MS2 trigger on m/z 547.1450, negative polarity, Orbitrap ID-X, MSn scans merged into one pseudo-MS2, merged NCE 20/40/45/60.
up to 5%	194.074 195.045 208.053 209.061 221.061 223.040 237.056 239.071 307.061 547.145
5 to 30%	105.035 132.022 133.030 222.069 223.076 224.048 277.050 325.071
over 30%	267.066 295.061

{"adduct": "[M-H]-", "formula": "C26H28O13", "fragments": "295.061 C17H11O5-, 277.050 C17H9O4-, 267.066 C16H11O4-, 224.048 C14H8O3-, 223.076 C15H11O2-, 222.069 C15H10O2-, 133.030 C8H5O2-, 132.022 C8H4O2-", "rdbe": "13", "class": "Isoflavonoids", "name": "Puerarin 6''-O-xyloside", "smiles": "O=c1c(-c2ccc(O)cc2)coc2c(C3OC(COC4OCC(O)C(O)C4O)C(O)C(O)C3O)c(O)ccc12", "main_family": "Fabaceae"}
